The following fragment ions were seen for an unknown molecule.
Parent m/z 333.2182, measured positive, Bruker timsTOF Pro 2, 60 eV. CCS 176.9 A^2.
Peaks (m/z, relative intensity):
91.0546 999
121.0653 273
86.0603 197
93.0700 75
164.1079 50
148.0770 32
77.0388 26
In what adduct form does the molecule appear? [M+H]+. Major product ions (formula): 121.0653 C8H9O+, 91.0546 C7H7+, 86.0603 C4H8NO+. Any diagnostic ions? 91.0546 = benzyl/tropylium, 77.0388 = phenyl. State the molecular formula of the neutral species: C19H28N2O3. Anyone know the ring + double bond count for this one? 7. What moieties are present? amide, tertiary amine, benzene ring, morpholine. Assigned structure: CN(C)C(=O)COc1ccccc1CN1CCOC2(CCCC2)C1. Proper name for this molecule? N,N-dimethyl-2-[2-({6-oxa-9-azaspiro[4.5]decan-9-yl}methyl)phenoxy]acetamide.
